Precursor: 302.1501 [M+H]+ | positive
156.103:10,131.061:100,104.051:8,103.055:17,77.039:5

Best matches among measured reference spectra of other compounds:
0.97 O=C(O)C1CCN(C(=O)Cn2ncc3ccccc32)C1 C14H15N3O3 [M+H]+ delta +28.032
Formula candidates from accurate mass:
C16H19N3O3 (+0.6 ppm), C9H19N9OS (-1.7 ppm), C13H23ClF3NO (+2.6 ppm), C12H15N9O (+9.5 ppm), C11H25F2N3S2 (-9.9 ppm); 31 CHNOPSFCl formulas within 10 ppm
What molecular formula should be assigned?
C16H19N3O3
Structure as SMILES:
CC1CN(C(=O)Cn2ncc3ccccc32)CCC1C(=O)O
Instrument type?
Bruker timsTOF Pro 2
CE:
40 eV
CCS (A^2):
171.3
